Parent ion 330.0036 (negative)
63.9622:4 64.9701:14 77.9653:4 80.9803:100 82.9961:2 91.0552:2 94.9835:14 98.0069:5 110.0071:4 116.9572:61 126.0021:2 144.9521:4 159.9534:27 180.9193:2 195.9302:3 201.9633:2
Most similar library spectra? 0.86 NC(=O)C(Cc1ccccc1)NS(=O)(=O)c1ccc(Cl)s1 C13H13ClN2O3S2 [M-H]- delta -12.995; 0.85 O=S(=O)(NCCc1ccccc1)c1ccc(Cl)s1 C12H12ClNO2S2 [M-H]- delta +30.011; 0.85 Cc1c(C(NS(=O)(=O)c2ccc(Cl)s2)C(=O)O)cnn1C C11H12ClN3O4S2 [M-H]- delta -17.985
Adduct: [M-H]-
What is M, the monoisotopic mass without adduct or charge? 331.0104
Formula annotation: C13H14ClNO3S2
What's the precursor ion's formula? C13H13ClNO3S2-
Interpreted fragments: 159.9534 C4H2NO2S2-, 116.9572 C4H2ClS-, 80.9803 C4HS-
Ring/double-bond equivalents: 7
Structure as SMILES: O=S(=O)(NCC(O)Cc1ccccc1)c1ccc(Cl)s1
Instrument: Orbitrap ID-X
Collision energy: 60% (normalized)
